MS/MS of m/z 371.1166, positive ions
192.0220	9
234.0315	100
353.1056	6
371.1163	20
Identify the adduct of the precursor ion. [M+H]+
MolecularFormula: C20H19ClN2O3
For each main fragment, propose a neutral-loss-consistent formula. 353.1056 C20H18ClN2O2+, 234.0315 C12H9ClNO2+, 192.0220 C10H7ClNO+
Record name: 3-[5-(4-chlorophenyl)-1,3-oxazol-2-yl]-N-[4-(methoxymethyl)phenyl]propanamide
Structure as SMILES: c1nc(CCC(=O)Nc2ccc(COC)cc2)oc1-c1ccc(Cl)cc1
MS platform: Bruker timsTOF Pro 2
Which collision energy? 20 eV
CCS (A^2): 198.5
